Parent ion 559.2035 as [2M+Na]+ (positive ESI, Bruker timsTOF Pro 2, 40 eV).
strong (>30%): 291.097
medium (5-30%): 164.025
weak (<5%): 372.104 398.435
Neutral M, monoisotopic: 268.1059
Proposed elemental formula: C12H16N2O5
